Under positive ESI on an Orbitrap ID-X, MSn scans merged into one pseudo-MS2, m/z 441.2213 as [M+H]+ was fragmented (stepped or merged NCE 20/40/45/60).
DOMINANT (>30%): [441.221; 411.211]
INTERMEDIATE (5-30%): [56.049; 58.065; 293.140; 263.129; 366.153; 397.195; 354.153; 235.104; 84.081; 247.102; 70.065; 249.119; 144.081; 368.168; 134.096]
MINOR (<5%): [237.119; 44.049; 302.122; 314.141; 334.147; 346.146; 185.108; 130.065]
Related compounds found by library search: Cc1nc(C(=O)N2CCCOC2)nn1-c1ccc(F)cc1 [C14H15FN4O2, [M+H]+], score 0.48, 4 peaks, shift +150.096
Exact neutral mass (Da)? 440.2136
So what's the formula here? C23H26F2N6O
Q: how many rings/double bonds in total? 13
Which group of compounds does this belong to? Organonitrogen compounds / Amines
Groups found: tertiary amine; nitrile; pyridine; piperidine; pyrrolidine
Proposed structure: N#Cc1ccnc(Nc2cc(C3CCN(C4COC4)CC3)cc(N3CCC(F)(F)C3)n2)c1
